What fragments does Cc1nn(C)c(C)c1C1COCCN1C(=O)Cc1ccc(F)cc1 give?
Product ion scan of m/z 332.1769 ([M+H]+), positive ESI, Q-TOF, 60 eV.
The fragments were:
- >30%: 109.045 [C7H6F+]
- 5-30%: 82.065 [C5H8N+],83.029,86.060 [C4H8NO+],111.092 [C6H11N2+],123.092 [C7H11N2+],124.099 [C7H12N2+],153.103 [C8H13N2O+]
- <5%: 94.065 [C6H8N+],109.077 [C6H9N2+],137.107 [C8H13N2+]
CCS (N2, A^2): 174.7
